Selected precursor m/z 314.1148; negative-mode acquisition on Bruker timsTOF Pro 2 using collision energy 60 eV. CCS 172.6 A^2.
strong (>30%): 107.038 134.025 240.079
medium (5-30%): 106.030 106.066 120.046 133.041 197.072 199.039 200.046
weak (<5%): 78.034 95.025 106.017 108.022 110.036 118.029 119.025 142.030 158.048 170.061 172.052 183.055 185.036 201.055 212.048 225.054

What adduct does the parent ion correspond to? [M-H]-
Suggest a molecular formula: C16H17N3O4
So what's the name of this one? 2-[4-(N-methyl-1-cyclopropyl-1H-pyrazole-4-amido)phenoxy]acetic acid
Report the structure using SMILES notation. CN(C(=O)c1cnn(C2CC2)c1)c1ccc(OCC(=O)O)cc1
